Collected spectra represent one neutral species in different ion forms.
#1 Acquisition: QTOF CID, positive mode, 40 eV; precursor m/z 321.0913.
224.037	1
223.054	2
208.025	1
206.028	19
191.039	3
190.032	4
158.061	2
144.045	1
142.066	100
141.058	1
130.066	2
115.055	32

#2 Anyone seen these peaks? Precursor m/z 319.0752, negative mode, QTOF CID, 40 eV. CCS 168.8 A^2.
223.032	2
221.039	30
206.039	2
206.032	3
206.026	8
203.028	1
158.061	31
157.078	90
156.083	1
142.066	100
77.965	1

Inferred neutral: 320.0840 from 321.0913 as [M+H]+, 320.0825 from 319.0752 as [M-H]-
- Elemental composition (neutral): C15H16N2O4S
- Annotated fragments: from the [M+H]+ precursor, 206.028 C10H8NO2S+, 190.032 C10H8NOS+, 142.066 C10H8N+
- Identify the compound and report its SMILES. Cc1ccc2cccc(S(=O)(=O)NC3CC(C(=O)O)C3)c2n1
- What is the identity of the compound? 3-(2-methylquinoline-8-sulfonamido)cyclobutane-1-carboxylic acid
